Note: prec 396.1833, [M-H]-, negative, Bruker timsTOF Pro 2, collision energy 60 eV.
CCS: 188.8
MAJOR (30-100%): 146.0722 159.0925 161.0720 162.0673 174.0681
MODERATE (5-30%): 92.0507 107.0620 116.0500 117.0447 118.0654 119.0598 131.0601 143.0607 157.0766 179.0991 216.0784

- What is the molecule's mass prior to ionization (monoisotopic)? 397.1914
- Precursor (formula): C21H23FN5O2-
- Which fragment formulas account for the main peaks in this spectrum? 162.0673 C8H8N3O-, 159.0925 C10H11N2-, 146.0722 C8H8N3-
- Formula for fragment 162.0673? C8H8N3O-
- Which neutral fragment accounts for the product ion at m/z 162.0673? C13H15FN2O
- From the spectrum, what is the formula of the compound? C21H24FN5O2
- Unsaturation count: 12
- Structural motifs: amide, aniline nitrogen, benzene ring, piperazine, pyrazole, pyrimidine, aryl fluoride
- Tentative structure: Cc1nc2cc(O)nn2c(C)c1CCC(=O)N1CCN(c2ccccc2F)CC1
- So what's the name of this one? 1-[4-(2-fluorophenyl)piperazin-1-yl]-3-{2-hydroxy-5,7-dimethylpyrazolo[1,5-a]pyrimidin-6-yl}propan-1-one
